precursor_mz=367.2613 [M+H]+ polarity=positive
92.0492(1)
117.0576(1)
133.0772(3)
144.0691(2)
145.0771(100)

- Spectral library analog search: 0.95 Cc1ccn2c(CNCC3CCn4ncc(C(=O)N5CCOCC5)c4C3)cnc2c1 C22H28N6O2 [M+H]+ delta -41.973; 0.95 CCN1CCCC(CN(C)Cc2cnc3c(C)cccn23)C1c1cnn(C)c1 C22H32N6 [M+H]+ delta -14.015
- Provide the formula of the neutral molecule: C21H30N6
- Major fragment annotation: 145.0771 C9H9N2+, 133.0772 C8H9N2+
- Please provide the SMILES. c1(CN(C)CC2CCCN(C)C2c2cnn(C)c2)cnc2c(C)cccn12
- Instrument: Bruker timsTOF Pro 2
- CE: stepped 20/40/60 eV
- Collision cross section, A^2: 183.6
